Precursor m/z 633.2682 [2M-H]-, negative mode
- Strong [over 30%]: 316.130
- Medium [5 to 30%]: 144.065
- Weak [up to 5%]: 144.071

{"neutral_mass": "317.1376", "formula": "C16H19N3O4", "precursor_ion": "C32H37N6O8-", "smiles": "Cn1nc(CC(=O)N2CCOCC2CC(=O)O)c2ccccc21", "instrument": "Bruker timsTOF Pro 2", "collision_energy": "20 eV", "ccs": "240.0"}
